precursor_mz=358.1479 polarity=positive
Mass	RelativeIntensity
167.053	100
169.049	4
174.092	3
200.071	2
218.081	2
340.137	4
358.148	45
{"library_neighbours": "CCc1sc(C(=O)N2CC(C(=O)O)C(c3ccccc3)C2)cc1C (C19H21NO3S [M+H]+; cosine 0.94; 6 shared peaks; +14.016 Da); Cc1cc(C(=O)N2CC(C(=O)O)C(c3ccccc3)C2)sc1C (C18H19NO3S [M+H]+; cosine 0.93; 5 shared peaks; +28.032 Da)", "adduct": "[M+H]+", "formula": "C20H23NO3S", "groups": "carboxylic acid, amide, benzene ring, pyrrolidine, thiophene", "smiles": "CCCc1cc(C(=O)N2CC(C(=O)O)C(c3ccccc3)C2)sc1C", "name": "rac-(3R,4R)-1-(5-methyl-4-propylthiophene-2-carbonyl)-4-phenylpyrrolidine-3-carboxylic acid", "instrument": "Bruker timsTOF Pro 2", "collision_energy": "20 eV", "ccs": "190.6"}
